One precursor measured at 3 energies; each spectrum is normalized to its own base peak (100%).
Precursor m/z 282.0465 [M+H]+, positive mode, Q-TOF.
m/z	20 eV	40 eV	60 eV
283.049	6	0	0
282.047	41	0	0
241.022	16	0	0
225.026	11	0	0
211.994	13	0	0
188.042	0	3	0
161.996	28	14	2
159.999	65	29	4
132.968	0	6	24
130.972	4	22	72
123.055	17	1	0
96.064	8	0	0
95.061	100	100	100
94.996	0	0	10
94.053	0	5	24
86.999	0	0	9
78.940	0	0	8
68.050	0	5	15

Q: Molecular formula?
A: C12H12ClN3OS
Q: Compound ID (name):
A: N-[(5-chlorothiophen-2-yl)methyl]-N,5-dimethylpyrazine-2-carboxamide
Q: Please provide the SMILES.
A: Cc1cnc(C(=O)N(C)Cc2ccc(Cl)s2)cn1
